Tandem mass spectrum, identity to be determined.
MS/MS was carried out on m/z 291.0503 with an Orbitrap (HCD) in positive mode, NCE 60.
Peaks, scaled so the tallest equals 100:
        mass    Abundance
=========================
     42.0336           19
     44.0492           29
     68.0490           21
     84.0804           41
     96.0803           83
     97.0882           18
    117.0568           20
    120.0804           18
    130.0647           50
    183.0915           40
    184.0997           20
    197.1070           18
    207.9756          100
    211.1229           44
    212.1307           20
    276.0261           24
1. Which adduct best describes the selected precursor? [M+H-H2O]+
2. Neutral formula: C14H17BrN2O
3. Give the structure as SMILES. CN1CCCC1C(O)c1c[nH]c2ccc(Br)cc12
4. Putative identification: (S)-(5-bromo-1H-indol-3-yl)((R)-1-methylpyrrolidin-2-yl)methanol
